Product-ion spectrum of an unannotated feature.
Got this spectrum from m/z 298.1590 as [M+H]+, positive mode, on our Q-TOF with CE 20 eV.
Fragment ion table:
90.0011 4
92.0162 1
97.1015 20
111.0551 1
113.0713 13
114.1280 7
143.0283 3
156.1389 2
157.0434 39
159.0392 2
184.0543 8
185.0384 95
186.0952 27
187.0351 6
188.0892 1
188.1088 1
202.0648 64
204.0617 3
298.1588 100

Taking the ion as [M+H]+, the neutral mass is 298.1590 - 1.0073 = 297.1517 Da.
My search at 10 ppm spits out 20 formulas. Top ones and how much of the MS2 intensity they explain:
C12H17F2N7 +1.3 ppm, 63%
C14H23N3O2S +2.1 ppm, 94%
C13H25ClFNO3 +3.4 ppm, 79%
The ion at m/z 186.0952 discriminates the candidates: C14H23N3O2S gives C9H16NOS+, while C13H25ClFNO3 offers no subformula.
C14H23N3O2S (+2.1 ppm, RDBE 5) gives the best fit to the product ions.
Can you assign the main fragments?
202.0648 C7H12N3O2S+, loss of C7H12
186.0952 C9H16NOS+, loss of C5H8N2O
185.0384 C7H9N2O2S+, loss of C7H15N
184.0543 C7H10N3OS+, loss of C7H14O
157.0434 C6H9N2OS+, loss of C8H15NO
113.0713 C5H9N2O+, loss of C9H15NOS
97.1015 C7H13+, loss of C7H11N3O2S
Fragment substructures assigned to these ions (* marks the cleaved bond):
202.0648 *NC(=O)CSC(C)c1nc(C)no1
186.0952 *SCC(=O)NC1CCCCC1C
185.0384 *C(=O)CSC(C)c1nc(C)no1
157.0434 *CSC(C)c1nc(C)no1
Compound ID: 2-{[1-(3-methyl-1,2,4-oxadiazol-5-yl)ethyl]sulfanyl}-N-(2-methylcyclohexyl)acetamide; molecular formula C14H23N3O2S; SMILES Cc1noc(C(C)SCC(=O)NC2CCCCC2C)n1
